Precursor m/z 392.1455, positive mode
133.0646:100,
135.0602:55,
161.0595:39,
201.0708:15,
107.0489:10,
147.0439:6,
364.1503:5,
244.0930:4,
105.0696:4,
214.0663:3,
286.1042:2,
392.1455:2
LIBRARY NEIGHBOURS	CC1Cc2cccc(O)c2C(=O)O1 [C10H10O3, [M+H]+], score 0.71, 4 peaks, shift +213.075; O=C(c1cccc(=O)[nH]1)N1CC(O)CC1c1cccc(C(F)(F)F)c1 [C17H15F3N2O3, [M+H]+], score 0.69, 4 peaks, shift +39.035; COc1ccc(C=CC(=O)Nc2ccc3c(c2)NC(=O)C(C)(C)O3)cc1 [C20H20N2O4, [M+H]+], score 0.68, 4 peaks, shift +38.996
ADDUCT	[M+H-H2O]+
NEUTRAL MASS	409.1489
CANDIDATE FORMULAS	C24H21F2NO3 (-0.4 ppm), C18H27Cl2F2N3O (-2.8 ppm), C15H29ClN5O2PS (+4.8 ppm), C18H26ClF2NO5 (+5.0 ppm), C13H25Cl2N9O2 (-5.0 ppm); 71 CHNOPSFCl formulas within 5 ppm
FORMULA	C24H21F2NO3
FRAGMENTS	161.0595 C10H9O2+; 135.0602 C9H8F+; 133.0646 C9H9O+
CLASS	Beta lactams
SMILES	O=C1C(CCC(O)c2ccc(F)cc2)C(c2ccc(O)cc2)N1c1ccc(F)cc1
NAME	Ezetimibe
INSTRUMENT	Orbitrap ID-X
COLLISION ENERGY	NCE 30%
